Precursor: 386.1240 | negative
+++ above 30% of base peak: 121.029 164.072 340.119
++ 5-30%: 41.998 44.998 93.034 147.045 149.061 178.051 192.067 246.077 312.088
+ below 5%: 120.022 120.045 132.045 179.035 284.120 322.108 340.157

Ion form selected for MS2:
[M+HCOO]-
Molecular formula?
C19H19NO5
What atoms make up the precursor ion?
C20H20NO7-
Which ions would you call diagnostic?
41.998 = cyanate
SMILES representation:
COC(=O)c1ccc(C(=O)NCC2(O)CCOc3ccccc32)cc1
Which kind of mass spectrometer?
Orbitrap ID-X, MSn scans merged into one pseudo-MS2
CE:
NCE 15/20/40/60 merged
